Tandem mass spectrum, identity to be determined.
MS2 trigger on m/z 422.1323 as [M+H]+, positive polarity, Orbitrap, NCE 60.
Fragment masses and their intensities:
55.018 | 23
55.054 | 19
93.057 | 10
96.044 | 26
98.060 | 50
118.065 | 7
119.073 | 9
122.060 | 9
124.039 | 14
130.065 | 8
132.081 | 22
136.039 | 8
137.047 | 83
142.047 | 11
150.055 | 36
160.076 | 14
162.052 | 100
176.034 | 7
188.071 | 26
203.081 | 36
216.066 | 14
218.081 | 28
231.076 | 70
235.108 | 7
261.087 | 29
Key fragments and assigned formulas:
231.076 C12H11N2O3+; 162.052 C7H7F3N+; 137.047 C7H7NO2+
Calculated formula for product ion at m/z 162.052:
C7H7F3N+
Candidate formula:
C20H18F3N3O4
Which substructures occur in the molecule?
lactam, urea, benzene ring, trifluoromethyl
Suggested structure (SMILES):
O=C(NCC1CC(=O)N(c2ccc3c(c2)OCO3)C1)Nc1cccc(C(F)(F)F)c1
